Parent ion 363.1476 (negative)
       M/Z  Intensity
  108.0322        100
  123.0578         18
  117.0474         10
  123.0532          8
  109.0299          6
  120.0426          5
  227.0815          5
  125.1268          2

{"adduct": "[M-H]-", "candidate_formulas": "C17H27ClF2N2S (-0.8 ppm), C20H20N4O3 (+3.7 ppm), C10H18F2N10O3 (+4.8 ppm); 76 CHNOPSFCl formulas within 10 ppm", "formula": "C20H20N4O3", "smiles": "COc1ccc(NC(=O)NCc2ccc(OCc3cccnc3)cc2)cn1", "instrument": "Bruker timsTOF Pro 2", "collision_energy": "40 eV", "ccs": "206.6"}
